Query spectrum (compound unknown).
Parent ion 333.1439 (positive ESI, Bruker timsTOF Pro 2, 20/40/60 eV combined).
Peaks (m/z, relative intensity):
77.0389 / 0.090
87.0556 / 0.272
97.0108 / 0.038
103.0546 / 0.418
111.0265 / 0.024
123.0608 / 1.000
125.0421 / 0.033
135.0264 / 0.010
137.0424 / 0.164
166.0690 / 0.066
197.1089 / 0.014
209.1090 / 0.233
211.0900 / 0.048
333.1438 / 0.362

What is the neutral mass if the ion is [M+H]+? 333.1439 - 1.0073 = 332.1366 Da.
formula_candidates=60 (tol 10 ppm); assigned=C18H21FN2OS; error=+2.3 ppm; rdbe=9
Proposed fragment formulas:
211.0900 C10H15N2OS+, loss of C8H7F
209.1090 C11H14FN2O+, loss of C7H8S
166.0690 C9H12NS+, loss of C9H10FNO
137.0424 C8H9S+, loss of C10H13FN2O
123.0608 C8H8F+, loss of C10H14N2OS
103.0546 C8H7+, loss of C10H15FN2OS
97.0108 C5H5S+, loss of C13H17FN2O
87.0556 C3H7N2O+, loss of C15H15FS
77.0389 C6H5+, loss of C12H17FN2OS; phenyl
Structure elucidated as CC(NC(=O)CN1CCc2sccc2C1C)c1ccc(F)cc1; its formula is C18H21FN2OS.
Can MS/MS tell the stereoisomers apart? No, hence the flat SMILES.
